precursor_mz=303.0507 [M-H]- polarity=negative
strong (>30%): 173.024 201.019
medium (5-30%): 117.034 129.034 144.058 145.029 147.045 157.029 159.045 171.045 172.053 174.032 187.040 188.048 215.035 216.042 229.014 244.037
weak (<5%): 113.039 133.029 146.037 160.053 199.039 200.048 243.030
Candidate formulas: C9H19ClFN2O2PS (+0.8 ppm), C15H12O7 (-1.1 ppm), C10H9N8O2P (-2.1 ppm), C8H18ClN2O6P (-3.7 ppm); 37 CHNOPSFCl formulas within 5 ppm
Formula: C15H12O7
What's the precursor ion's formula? C15H11O7-
Formula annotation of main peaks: 229.014 C12H5O5-; 216.042 C12H8O4-; 215.035 C12H7O4-; 201.019 C11H5O4-; 188.048 C11H8O3-; 173.024 C10H5O3-; 157.029 C10H5O2-; 145.029 C9H5O2-
Please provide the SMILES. c12c(C(=O)O)c(O)c(OC)cc1oc1c(c2=O)COC(C)=C1
Instrument: Orbitrap ID-X
CE: NCE 60%
